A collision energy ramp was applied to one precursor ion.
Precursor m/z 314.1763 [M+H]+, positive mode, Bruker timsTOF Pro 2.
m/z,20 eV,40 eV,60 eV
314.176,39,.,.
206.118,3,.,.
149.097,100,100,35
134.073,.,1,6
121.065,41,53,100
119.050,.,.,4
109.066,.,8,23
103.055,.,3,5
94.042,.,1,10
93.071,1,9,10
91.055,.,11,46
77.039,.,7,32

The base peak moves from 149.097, C10H13O+, at the lowest energy to 121.065, C8H9O+, at the highest.
1. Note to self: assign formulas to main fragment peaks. 149.097 C10H13O+, 121.065 C8H9O+, 109.066 C7H9O+, 94.042 C6H6O+, 91.055 C7H7+, 77.039 C6H5+
2. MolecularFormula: C19H23NO3
3. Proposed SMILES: COc1ccc(C(C)(C)C(=O)N2CCCc3occc3C2)cc1
4. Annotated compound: 1-{4H,5H,6H,7H,8H-furo[3,2-c]azepin-5-yl}-2-(4-methoxyphenyl)-2-methylpropan-1-one
